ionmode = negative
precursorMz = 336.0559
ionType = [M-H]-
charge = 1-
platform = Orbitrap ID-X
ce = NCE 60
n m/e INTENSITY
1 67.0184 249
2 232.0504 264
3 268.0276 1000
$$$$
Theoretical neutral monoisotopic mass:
337.0633
Give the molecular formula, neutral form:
C16H11N5O2S
What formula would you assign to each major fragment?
67.0184 C4H3O-
Resolved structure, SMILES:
Cc1cc(-c2nn3c(-c4oc5ccccc5c4C)nnc3s2)no1
